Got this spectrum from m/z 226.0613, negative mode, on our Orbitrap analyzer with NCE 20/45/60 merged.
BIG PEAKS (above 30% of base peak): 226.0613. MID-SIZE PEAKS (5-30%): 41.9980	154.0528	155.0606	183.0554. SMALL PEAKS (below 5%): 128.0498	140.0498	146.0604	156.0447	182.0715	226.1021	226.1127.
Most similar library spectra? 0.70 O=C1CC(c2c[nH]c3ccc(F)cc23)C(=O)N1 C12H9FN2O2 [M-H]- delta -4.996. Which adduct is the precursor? [M-H]-. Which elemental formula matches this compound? C12H9N3O2. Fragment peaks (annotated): 183.0554 C11H7N2O-; 155.0606 C10H7N2-; 154.0528 C10H6N2-; 41.9980 CNO-. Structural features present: benzene ring, imidazole. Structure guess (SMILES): O=c1[nH]c(O)c(C=C2C=Nc3ccccc32)[nH]1. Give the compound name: 5-[(1H-indol-3-yl)methylidene]imidazolidine-2,4-dione.
